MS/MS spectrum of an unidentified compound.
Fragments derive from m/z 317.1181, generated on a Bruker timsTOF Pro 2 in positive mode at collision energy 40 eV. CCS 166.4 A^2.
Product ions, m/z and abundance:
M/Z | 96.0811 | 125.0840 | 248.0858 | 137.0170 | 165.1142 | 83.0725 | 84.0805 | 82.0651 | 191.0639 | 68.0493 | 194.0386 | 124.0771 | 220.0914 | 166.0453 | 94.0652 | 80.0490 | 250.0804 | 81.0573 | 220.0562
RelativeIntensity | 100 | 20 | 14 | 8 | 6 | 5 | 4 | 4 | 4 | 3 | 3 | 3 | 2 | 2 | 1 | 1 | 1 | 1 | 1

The [M+H]+ assignment implies a neutral mass of 317.1181 - 1.0073 = 316.1108 Da.
Formula: C14H16N6OS, +0.6 ppm, RDBE 10 (one of 57 candidates at 10 ppm).
Breaking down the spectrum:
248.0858 C12H14N3OS+, loss of C2H3N3
191.0639 C10H11N2S+, loss of C4H6N4O
165.1142 C8H13N4+, loss of C6H4N2OS
137.0170 C6H5N2S+, loss of C8H12N4O
96.0811 C6H10N+, loss of C8H7N5OS
84.0805 C5H10N+, loss of C9H7N5OS
83.0725 C5H9N+, loss of C9H8N5OS
82.0651 C5H8N+, loss of C9H9N5OS
68.0493 C4H6N+, loss of C10H11N5OS
Matched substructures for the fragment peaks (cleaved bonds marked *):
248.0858 *CC1CCCN1CC(=O)Nc1sccc1C#N
165.1142 *CN1CCCC1Cn1cncn1
96.0811 *CC1CCCN1C*
68.0493 *C1CCCN1*
The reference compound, N#Cc1ccsc1NC(=O)CN1CCCC1Cn1cncn1, has the formula C14H16N6OS.
Any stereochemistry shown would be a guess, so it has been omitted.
